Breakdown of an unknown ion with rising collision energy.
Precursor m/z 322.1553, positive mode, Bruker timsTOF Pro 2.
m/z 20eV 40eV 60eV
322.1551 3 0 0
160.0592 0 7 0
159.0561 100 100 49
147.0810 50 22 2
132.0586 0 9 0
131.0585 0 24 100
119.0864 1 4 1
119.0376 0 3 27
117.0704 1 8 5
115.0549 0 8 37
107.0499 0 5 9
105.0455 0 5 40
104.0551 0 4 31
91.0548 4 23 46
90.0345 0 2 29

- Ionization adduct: [M+H]+
- Main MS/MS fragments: 159.0561 C9H7N2O+, 147.0810 C10H11O+, 115.0549 C9H7+, 91.0548 C7H7+
- What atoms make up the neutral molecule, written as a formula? C19H19N3O2
- Report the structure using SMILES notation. COc1ccc(C2(NC(=O)c3nc(C)n4ccccc34)CC2)cc1
- Proper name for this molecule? N-[1-(4-methoxyphenyl)cyclopropyl]-3-methylimidazo[1,5-a]pyridine-1-carboxamide
